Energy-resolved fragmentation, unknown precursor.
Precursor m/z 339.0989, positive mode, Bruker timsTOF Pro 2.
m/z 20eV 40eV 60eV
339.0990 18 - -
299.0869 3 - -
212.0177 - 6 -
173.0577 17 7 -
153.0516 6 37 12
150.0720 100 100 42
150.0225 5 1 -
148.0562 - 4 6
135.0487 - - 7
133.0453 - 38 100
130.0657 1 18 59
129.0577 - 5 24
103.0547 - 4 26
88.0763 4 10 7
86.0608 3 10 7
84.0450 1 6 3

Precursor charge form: [M+H]+. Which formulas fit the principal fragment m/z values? 173.0577 C9H8F3+, 153.0516 C9H7F2+, 133.0453 C9H6F+, 103.0547 C8H7+. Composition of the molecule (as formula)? C13H17F3N2O3S. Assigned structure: O=S(=O)(NCCc1ccccc1C(F)(F)F)N1CCOCC1.
